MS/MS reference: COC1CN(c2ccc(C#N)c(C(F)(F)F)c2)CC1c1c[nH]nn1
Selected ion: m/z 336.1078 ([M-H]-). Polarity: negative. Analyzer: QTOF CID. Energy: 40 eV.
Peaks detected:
'106.041','13'
'123.043','9'
'170.023','61'
'184.036','27'
'185.034','100'
'189.046','36'
'208.038','8'
'209.041','55'
'222.053','39'
'229.059','8'
'235.049','30'
'248.057','16'
'249.065','73'
'262.060','14'
'275.068','13'
'304.082','33'
Ion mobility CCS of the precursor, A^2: 179.8
